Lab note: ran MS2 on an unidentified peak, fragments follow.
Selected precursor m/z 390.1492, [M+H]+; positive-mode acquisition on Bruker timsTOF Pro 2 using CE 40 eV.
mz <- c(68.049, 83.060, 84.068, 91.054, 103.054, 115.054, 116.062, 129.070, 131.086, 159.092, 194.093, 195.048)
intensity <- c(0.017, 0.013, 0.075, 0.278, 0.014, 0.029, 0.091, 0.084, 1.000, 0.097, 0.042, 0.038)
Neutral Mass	389.1409
Precursor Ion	C19H24N3O4S+
Fragments	131.086 C10H11+, 129.070 C10H9+, 116.062 C9H8+, 91.054 C7H7+, 84.068 C4H8N2+
Diagnostic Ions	91.054 = benzyl/tropylium
Formula	C19H23N3O4S
Rdbe	10
Groups	amide, sulfonamide, benzene ring, piperazine
Smiles	Cc1cc(C(=O)N2CCN(S(=O)(=O)c3ccc4c(c3)CCCC4)CC2)on1
